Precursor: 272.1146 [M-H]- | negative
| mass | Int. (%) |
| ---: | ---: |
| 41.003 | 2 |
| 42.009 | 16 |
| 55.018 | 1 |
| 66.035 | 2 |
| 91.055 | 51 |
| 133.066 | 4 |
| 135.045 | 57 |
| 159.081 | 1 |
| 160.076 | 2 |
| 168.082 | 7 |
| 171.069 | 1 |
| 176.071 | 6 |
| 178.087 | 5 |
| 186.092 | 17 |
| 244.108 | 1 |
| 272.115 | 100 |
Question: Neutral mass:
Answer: 273.1226
Question: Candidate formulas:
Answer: C12H19NO6 (+2.3 ppm), C13H15N5O2 (-2.6 ppm), C6H20FN7S2 (+4.8 ppm); 9 CHNOPSFCl formulas within 5 ppm
Question: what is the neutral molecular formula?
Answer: C13H15N5O2
Question: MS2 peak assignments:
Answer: 186.092 C12H12NO-; 178.087 C10H12NO2-; 176.071 C10H10NO2-; 168.082 C12H10N-; 133.066 C9H9O-; 91.055 C7H7-
Question: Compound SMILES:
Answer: Cc1ccc(C(=O)N2CCOC(c3nn[nH]n3)C2)cc1
Question: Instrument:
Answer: Orbitrap ID-X, MSn scans merged into one pseudo-MS2
Question: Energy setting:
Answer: stepped or merged NCE 20/30/40/60
